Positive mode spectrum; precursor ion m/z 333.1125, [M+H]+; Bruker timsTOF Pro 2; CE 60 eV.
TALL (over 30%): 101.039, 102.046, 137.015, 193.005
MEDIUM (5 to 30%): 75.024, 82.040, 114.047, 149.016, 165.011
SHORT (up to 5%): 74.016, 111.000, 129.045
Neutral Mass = 332.1040
Formula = C16H17ClN4O2
Smiles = Cc1c(C(=O)NCc2nncn2C(C)C)oc2ccc(Cl)cc12
